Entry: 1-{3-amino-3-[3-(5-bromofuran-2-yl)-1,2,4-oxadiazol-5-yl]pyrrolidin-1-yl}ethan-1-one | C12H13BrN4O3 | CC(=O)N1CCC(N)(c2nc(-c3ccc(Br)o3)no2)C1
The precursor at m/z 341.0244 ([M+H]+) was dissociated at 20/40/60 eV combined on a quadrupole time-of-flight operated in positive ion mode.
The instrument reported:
Abundant (>30%): 85.077 [C4H9N2+], 127.087 [C6H11N2O+]
Less abundant (5-30%): 155.083, 299.013 [C10H12BrN4O2+], 341.025 [C12H14BrN4O3+]
Low abundance (<5%): 136.028 [C6H4N2O2+], 158.957, 184.935 [C5H2BrN2O+]
